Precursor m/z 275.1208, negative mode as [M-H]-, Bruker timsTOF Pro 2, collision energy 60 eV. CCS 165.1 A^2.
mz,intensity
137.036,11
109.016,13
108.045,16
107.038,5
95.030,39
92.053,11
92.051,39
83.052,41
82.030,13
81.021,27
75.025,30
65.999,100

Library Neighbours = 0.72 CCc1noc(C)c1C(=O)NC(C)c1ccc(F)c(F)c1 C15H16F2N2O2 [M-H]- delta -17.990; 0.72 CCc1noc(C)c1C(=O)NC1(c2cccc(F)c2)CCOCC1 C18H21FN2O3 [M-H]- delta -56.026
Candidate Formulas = C12H18F2N2O3 (-1.7 ppm), C6H19F2N6O2P (+2.0 ppm), C15H17FN2O2 (+2.4 ppm); 19 CHNOPSFCl formulas within 10 ppm
Formula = C15H17FN2O2
Fragments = 137.036 C6H5N2O2-, 109.016 C5H3NO2-, 108.045 C6H6NO-, 107.038 C6H5NO-, 95.030 C6H4F-, 92.051 C6H6N-, 82.030 C4H4NO-, 81.021 C4H3NO-
Groups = amide; benzene ring; aryl fluoride
Smiles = o1nc(CC)c(C(=O)NC(C)c2cccc(F)c2)c1C
Name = 3-ethyl-N-[1-(3-fluorophenyl)ethyl]-5-methyl-1,2-oxazole-4-carboxamide
